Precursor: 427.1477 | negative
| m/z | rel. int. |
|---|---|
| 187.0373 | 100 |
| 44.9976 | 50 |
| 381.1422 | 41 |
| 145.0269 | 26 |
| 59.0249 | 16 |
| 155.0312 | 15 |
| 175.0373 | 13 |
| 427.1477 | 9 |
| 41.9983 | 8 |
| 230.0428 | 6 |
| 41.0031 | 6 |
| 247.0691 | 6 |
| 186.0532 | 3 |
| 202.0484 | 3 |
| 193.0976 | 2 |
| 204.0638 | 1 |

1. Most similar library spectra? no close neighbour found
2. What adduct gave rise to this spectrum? [M+HCOO]-
3. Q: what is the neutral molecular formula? C19H21F3N2O3
4. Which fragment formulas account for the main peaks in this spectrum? 381.1422 C19H20F3N2O3-, 187.0373 C9H6F3O-, 145.0269 C7H4F3-
5. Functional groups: alcohol; methoxy; urea; benzene ring; trifluoromethyl
6. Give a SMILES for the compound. COc1ccc(CCNC(=O)NCC(O)c2ccc(C(F)(F)F)cc2)cc1
7. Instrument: Orbitrap ID-X, MSn scans merged into one pseudo-MS2
8. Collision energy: merged NCE 15/20/40/60
